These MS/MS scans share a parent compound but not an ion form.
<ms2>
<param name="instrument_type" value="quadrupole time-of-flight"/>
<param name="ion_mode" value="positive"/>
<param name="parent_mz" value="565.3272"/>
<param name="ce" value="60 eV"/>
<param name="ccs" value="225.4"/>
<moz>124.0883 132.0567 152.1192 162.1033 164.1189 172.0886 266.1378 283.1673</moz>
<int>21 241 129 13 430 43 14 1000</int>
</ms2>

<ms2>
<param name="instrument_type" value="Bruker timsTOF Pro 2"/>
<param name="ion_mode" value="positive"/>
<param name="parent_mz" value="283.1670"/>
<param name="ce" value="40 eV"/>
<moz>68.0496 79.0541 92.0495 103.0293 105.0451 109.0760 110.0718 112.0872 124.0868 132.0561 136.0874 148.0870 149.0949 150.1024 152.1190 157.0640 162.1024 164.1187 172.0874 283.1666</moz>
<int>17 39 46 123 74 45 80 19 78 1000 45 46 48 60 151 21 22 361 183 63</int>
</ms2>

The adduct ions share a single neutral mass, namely 282.1600 from 565.3272 as [2M+H]+; 282.1597 from 283.1670 as [M+H]+.
Q: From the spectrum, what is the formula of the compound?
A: C15H18N6
Q: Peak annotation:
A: from the [2M+H]+ precursor, 283.1673 C15H19N6+, 172.0886 C10H10N3+, 164.1189 C9H14N3+, 152.1192 C8H14N3+, 132.0567 C7H6N3+
Q: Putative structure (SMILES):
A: CCc1nnc2n1CC(CNc1ccc(C#N)cn1)CC2
